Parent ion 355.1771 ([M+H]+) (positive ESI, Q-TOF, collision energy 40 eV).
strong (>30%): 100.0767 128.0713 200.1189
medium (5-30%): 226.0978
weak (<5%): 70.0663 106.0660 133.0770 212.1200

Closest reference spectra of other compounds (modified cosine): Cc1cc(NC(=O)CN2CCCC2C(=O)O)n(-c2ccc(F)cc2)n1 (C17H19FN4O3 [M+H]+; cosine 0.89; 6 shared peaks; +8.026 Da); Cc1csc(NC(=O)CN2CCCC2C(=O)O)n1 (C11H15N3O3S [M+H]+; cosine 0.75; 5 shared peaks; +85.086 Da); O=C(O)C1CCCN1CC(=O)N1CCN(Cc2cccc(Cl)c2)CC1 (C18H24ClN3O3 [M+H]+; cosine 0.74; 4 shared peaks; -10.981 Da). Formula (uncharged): C19H22N4O3. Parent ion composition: C19H23N4O3+. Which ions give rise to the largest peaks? 200.1189 C12H14N3+; 128.0713 C6H10NO2+; 100.0767 C5H10NO+. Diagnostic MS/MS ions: 70.0663 = pyrrolinium (proline/pyrrolidine immonium). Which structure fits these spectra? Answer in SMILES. N(C(=O)CN1CCCC1C(=O)O)c1cc(C2CC2)nn1-c1ccccc1.
